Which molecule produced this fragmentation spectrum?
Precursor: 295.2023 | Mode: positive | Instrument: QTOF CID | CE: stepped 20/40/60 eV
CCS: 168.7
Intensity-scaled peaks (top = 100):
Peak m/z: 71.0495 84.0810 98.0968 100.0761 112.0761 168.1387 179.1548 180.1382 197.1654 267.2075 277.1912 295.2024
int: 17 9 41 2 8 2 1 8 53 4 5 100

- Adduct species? [M+H]+
- Candidate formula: C16H26N2O3
- Groups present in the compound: amide, lactam, piperidine
- Please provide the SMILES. O=C1CCCCN1CC1CCN(C(=O)C2CCCO2)CC1
